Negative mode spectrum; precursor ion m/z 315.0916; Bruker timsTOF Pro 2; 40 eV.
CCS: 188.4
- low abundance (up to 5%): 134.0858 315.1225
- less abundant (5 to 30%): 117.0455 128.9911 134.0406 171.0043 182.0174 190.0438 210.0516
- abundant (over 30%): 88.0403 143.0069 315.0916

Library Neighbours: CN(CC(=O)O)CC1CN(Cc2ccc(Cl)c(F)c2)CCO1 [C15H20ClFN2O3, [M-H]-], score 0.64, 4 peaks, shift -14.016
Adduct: [M-H]-
Candidate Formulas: C14H18ClFN2O3 (-0.4 ppm), C9H14FN8O2P (+8.7 ppm), C7H21ClN8S2 (-9.6 ppm); 60 CHNOPSFCl formulas within 10 ppm
Formula: C14H18ClFN2O3
Fragments: 182.0174 C9H6ClFN-, 143.0069 C7H5ClF-, 134.0406 C8H5FN-, 128.9911 C6H3ClF-, 117.0455 C7H5N2-, 88.0403 C3H6NO2-
Smiles: C(C(=O)O)N(C)C1CN(Cc2ccc(F)cc2Cl)CC1O
